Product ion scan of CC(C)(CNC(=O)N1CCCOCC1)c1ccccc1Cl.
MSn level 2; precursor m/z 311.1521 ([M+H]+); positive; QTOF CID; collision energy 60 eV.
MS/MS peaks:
**Major** 74.0607; 102.0919; 125.0156
**Moderate** 84.0818; 89.0389; 99.0002; 110.9999; 138.9954
**Minor** 90.0471; 103.0548; 139.0319
Collision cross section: 167.3
